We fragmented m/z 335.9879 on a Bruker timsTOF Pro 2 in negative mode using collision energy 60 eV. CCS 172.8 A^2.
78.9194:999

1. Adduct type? [M-H]-
2. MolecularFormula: C14H12BrNO4
3. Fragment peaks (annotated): 78.9194 Br-
4. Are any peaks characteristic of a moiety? 78.9194 = bromide
5. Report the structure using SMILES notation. O=C(O)CCc1ccc(NC(=O)c2coc(Br)c2)cc1
